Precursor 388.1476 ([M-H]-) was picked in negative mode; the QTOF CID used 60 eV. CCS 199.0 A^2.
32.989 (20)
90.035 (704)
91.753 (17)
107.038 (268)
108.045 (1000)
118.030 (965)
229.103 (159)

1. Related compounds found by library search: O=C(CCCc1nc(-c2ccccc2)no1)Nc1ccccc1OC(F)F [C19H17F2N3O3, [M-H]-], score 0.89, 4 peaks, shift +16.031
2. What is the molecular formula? C20H21F2N3O3
3. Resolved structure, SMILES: CC(Nc1cccc(N2CCCC2=O)c1)C(=O)Nc1ccccc1OC(F)F
